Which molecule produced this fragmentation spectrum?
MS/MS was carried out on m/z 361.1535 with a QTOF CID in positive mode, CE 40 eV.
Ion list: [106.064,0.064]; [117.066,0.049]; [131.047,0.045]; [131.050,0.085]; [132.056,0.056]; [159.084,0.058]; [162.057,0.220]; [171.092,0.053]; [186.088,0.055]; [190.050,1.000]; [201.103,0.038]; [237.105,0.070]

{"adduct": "[M+Na]+", "formula": "C20H22N2O3", "groups": "amide; methoxy; nitrile; benzene ring", "smiles": "COc1ccc(OC)c(C(C)NC(=O)CCc2ccc(C#N)cc2)c1"}
